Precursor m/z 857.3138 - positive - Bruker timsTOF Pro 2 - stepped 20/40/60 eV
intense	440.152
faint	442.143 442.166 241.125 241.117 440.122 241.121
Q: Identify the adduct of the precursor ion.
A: [2M+Na]+
Q: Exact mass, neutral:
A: 417.1610
Q: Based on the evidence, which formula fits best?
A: C22H27NO5S
Q: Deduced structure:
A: COc1ccc(CC(NC(=O)CC2CCS(=O)(=O)C2)c2ccc(OC)cc2)cc1
